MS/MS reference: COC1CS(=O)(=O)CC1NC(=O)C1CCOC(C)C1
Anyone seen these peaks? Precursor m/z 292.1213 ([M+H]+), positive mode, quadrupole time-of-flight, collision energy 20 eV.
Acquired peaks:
strong (>30%): 127.0760 [C7H11O2+] 292.1212 [C12H22NO5S+] 166.0538 [C5H12NO3S+]
medium (5-30%): 81.0702 [C6H9+] 99.0808 [C6H11O+]
weak (<5%): 168.0484 [C8H10NOS+] 134.0274 [C4H8NO2S+]
CCS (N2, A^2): 163.0
